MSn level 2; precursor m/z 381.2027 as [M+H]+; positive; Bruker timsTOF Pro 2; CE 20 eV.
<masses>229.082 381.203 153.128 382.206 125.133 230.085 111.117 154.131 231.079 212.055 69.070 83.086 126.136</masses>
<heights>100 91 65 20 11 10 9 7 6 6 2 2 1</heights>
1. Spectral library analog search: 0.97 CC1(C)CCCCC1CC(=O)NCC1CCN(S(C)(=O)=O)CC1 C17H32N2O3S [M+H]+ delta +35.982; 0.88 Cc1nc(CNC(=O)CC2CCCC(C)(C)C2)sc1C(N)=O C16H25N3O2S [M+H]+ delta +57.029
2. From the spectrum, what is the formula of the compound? C17H30F2N2O3S
3. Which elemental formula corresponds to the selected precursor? C17H31F2N2O3S+
4. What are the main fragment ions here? 231.079 C9H15N2O3S+; 212.055 C7H12F2NO2S+; 153.128 C10H17O+; 125.133 C9H17+; 111.117 C8H15+
5. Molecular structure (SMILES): CC1(C)CCCCC1CC(=O)NCC1CCN(S(=O)(=O)C(F)F)CC1
